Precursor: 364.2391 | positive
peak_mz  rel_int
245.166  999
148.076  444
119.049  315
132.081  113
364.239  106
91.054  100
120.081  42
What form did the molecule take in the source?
[M+H]+
Uncharged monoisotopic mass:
363.2311
What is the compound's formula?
C23H29N3O
Which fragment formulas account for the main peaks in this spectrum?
245.166 C15H21N2O+, 148.076 C9H10NO+, 132.081 C9H10N+, 119.049 C8H7O+, 91.054 C7H7+
Structural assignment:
C1Cc2ccccc2N1CC1CCN(Cc2cccc(C(=O)NC)c2)CC1
Which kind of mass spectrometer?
Bruker timsTOF Pro 2
Energy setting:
stepped 20/40/60 eV
Collision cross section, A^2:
183.3
